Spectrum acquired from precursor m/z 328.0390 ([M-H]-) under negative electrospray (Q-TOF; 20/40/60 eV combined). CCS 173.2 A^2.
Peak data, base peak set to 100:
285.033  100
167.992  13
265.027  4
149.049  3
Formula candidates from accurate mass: C10H11F4N3O3S (+1.7 ppm), C13H5F2N7O2 (-3.0 ppm), C15H8F5NO2 (-3.8 ppm), C11H14ClF2NO6 (-4.5 ppm); 88 CHNOPSFCl formulas within 10 ppm. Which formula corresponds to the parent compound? C10H11F4N3O3S. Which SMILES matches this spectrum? NC(=O)NCCNc1ccc(F)cc1S(=O)(=O)C(F)(F)F.
